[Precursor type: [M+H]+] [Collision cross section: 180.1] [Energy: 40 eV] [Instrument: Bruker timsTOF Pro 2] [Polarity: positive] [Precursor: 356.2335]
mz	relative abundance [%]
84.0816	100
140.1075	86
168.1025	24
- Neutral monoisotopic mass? 355.2260
- Empirical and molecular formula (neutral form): C21H29N3O2
- Assign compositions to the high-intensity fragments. 168.1025 C9H14NO2+; 140.1075 C8H14NO+; 84.0816 C5H10N+
- Notable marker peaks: 84.0816 = tetrahydropyridinium (piperidine type)
- Proposed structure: c12ccccc1CC1CN(C(=O)C3CCCCN3C(=O)CC)CCCN21
